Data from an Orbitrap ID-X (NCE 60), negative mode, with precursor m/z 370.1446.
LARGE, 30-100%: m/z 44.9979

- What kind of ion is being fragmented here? [M+HCOO]-
- Monoisotopic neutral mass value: 325.1460
- Top-ranked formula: C15H23N3O3S
- From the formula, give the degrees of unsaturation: 6
- Output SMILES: CS(=O)(=O)N1CCC(CNC(=O)NCc2ccccc2)CC1
